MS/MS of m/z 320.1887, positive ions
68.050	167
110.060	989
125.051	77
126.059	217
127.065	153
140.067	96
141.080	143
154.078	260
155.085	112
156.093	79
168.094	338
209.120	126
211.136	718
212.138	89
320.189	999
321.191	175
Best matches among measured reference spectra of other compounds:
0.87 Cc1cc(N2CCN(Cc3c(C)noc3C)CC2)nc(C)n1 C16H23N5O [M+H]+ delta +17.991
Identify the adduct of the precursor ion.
[M+H]+
Which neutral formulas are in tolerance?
C15H29NO4S (-1.0 ppm), C16H22FN5O (+1.8 ppm), C13H26FN5OS (-8.7 ppm); 17 CHNOPSFCl formulas within 10 ppm
What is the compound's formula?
C16H22FN5O
Give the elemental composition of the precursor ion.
C16H23FN5O+
Which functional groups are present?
tertiary amine, piperazine, pyrimidine, aryl fluoride
2D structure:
c1nc(CC)c(F)c(N2CCN(Cc3c(C)noc3C)CC2)n1
Which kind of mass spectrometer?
Bruker timsTOF Pro 2
Which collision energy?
stepped 20/40/60 eV
CCS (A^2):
181.8
